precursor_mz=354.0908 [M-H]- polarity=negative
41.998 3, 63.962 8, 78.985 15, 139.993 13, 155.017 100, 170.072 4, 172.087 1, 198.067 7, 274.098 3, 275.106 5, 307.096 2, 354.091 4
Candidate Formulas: C11H14FN9O2S (+1.6 ppm), C18H17N3O3S (-2.8 ppm), C9H16F2N7O4P (+3.2 ppm); 49 CHNOPSFCl formulas within 5 ppm
Formula: C18H17N3O3S
Fragments: 275.106 C17H13N3O-, 198.067 C11H8N3O-, 170.072 C10H8N3-, 155.017 C7H7O2S-, 78.985 CH3O2S-, 63.962 O2S-
Smiles: Cn1ccnc1-c1cccc(NC(=O)c2ccc(S(C)(=O)=O)cc2)c1
Instrument: Orbitrap ID-X
Collision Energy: NCE 45
